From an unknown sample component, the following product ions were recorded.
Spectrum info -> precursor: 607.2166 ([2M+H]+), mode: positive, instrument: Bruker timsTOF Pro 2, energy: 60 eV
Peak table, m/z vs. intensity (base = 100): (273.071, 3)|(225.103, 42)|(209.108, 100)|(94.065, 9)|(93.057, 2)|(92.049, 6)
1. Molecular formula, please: C15H17N3O2S
2. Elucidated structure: CNS(=O)(=O)c1ccc2c(c1)CCN2Cc1cccnc1
